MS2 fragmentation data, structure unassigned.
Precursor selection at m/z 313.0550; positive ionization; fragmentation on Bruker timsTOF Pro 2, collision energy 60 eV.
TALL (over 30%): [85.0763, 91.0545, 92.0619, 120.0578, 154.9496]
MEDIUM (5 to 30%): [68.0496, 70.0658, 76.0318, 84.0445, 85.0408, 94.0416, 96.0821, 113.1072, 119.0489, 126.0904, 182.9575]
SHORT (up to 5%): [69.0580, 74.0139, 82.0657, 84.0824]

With [M+H]+ as the ion type, we get M = 313.0550 - 1.0073 = 312.0477.
Elemental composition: C13H17BrN2O2, +1.2 ppm, RDBE 6.
Working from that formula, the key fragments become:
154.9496 C6H4Br+, loss of C7H14N2O2
120.0578 C8H8O+, loss of C5H10BrN2O
119.0489 C8H7O+, loss of C5H11BrN2O
96.0821 C6H10N+, loss of C7H8BrNO2
92.0619 C7H8+, loss of C6H10BrN2O2
91.0545 C7H7+, loss of C6H11BrN2O2
85.0763 C4H9N2+, loss of C9H9BrO2
Explained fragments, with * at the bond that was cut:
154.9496 *c1ccccc1Br
120.0578 *c1ccccc1OC(*)C
119.0489 *c1ccccc1OC(*)C
85.0763 *N1CCC(N)C1
Taken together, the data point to 1-[(3R)-3-aminopyrrolidin-1-yl]-2-(2-bromophenoxy)propan-1-one (C13H17BrN2O2; CC(Oc1ccccc1Br)C(=O)N1CCC(N)C1).
Be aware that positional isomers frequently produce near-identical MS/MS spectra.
